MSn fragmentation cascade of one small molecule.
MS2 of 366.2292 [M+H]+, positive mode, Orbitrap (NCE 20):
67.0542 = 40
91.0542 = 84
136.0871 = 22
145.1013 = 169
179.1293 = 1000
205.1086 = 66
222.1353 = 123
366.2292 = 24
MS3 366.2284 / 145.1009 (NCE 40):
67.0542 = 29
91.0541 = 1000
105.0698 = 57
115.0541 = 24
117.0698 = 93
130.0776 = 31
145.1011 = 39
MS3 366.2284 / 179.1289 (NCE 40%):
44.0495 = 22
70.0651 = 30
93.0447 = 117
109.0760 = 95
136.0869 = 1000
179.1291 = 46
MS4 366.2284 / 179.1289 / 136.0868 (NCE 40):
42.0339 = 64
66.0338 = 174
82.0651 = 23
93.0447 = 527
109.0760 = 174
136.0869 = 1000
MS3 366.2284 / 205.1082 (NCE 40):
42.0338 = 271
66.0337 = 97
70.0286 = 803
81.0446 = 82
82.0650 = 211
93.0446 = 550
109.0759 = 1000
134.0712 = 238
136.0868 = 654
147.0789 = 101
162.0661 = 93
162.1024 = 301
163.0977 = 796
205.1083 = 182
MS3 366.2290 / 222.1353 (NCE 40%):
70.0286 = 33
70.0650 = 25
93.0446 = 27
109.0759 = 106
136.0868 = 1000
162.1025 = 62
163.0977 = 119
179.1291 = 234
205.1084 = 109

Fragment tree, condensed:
C21H28N5O+, minus C10H15N5O gives C11H13+
C21H28N5O+, minus C12H13NO gives C9H15N4+, minus C2H5N gives C7H10N3+
C21H28N5O+, minus C11H15N gives C10H13N4O+
C21H28N5O+, minus C11H12 gives C10H16N5O+
1. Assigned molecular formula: C21H27N5O
2. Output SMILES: C=CCCC(NC(=O)N1CCN(c2nccnc2C)CC1)c1ccccc1
